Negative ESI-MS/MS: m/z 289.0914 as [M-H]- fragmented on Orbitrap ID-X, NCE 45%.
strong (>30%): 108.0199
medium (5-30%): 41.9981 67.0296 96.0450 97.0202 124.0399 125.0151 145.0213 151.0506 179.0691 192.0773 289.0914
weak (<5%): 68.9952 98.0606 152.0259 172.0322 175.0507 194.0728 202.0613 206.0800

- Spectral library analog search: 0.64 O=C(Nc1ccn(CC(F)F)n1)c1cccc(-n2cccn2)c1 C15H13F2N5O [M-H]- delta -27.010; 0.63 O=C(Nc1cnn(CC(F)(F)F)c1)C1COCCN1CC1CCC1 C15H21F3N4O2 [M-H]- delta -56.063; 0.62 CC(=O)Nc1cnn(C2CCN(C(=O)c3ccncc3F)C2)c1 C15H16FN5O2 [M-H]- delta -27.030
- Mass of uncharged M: 290.0991
- Predicted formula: C11H13F3N4O2
- Annotate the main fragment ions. 108.0199 C4H2N3O-; 96.0450 C5H6NO-; 41.9981 CNO-
- What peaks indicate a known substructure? 41.9981 = cyanate
- Translate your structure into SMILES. C1CCC(C(=O)Nc2cnn(CC(F)(F)F)c2)NC1=O
